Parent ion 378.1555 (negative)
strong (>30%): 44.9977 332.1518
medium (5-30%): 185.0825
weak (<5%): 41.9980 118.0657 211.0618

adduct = [M+HCOO]-
candidate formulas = C9H25F2N7S2 (-2.4 ppm), C19H27NS2 (-3.6 ppm), C11H20FN7O4 (+3.7 ppm), C19H19N5O (-5.0 ppm); 20 CHNOPSFCl formulas within 5 ppm
formula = C19H19N5O
fragments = 332.1518 C19H18N5O-, 185.0825 C10H9N4-, 41.9980 CNO-
groups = amide; aniline nitrogen; benzene ring; pyridine; pyrimidine
smiles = c1(Nc2ccc(NC(=O)CCc3cncc(C)c3)cc2)ncccn1
instrument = Orbitrap ID-X
collision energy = stepped or merged NCE 15/20/60
